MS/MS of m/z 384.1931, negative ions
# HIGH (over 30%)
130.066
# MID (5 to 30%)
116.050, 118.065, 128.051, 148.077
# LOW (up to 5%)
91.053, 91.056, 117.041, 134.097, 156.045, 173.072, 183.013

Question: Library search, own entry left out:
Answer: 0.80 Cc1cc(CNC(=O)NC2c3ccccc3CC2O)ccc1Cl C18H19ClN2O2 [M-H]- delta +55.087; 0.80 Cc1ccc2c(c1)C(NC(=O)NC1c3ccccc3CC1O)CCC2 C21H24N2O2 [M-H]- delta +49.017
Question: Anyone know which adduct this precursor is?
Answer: [M+HCOO]-
Question: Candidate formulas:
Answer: C20H25N3O2 (+0.6 ppm), C15H28F3N3S (-2.1 ppm), C14H31Cl2N5 (-2.2 ppm), C12H30ClN7S (-6.8 ppm); 28 CHNOPSFCl formulas within 10 ppm
Question: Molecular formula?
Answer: C20H25N3O2
Question: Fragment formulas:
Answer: 173.072 C10H9N2O-; 156.045 C10H6NO-; 148.077 C9H10NO-; 130.066 C9H8N-; 128.051 C9H6N-; 118.065 C8H8N-; 116.050 C8H6N-
Question: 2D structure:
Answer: CC(C)C(CNC(=O)NC1c2ccccc2CC1O)c1cccnc1
Question: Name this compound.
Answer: 3-[(1R,2S)-2-hydroxy-2,3-dihydro-1H-inden-1-yl]-1-[3-methyl-2-(pyridin-3-yl)butyl]urea
Question: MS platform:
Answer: Bruker timsTOF Pro 2
Question: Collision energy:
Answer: 60 eV
Question: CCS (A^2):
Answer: 205.5
